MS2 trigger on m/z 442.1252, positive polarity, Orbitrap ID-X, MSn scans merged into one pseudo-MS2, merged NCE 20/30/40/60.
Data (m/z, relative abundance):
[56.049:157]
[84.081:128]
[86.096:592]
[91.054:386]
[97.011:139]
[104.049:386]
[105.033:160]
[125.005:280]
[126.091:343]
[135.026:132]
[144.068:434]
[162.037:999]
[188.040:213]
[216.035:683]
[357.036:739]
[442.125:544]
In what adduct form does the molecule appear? [M+H]+. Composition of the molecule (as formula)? C22H23N3O3S2. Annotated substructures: amide, sulfone, thioether, benzene ring, piperidine, imidazole. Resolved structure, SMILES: c1ccccc1-c1nc(SCC(=O)N2CCCCC2)c(S(=O)(=O)c2ccccc2)[nH]1.
